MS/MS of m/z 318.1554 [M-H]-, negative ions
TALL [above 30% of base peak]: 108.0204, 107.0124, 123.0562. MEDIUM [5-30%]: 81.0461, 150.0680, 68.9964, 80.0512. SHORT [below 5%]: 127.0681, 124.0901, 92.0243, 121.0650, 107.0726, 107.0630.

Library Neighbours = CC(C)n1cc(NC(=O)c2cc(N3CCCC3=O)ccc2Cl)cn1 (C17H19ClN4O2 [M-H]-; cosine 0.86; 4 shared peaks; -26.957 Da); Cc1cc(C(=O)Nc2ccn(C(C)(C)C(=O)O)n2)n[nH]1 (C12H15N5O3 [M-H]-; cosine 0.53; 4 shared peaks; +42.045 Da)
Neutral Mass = 319.1620
Formula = C13H20F3N5O
Name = N-(1-propyl-1H-pyrazol-4-yl)-4-(2,2,2-trifluoroethyl)piperazine-1-carboxamide
Smiles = CCCn1cc(NC(=O)N2CCN(CC(F)(F)F)CC2)cn1
Instrument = Bruker timsTOF Pro 2
Collision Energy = 40 eV
Ccs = 179.7
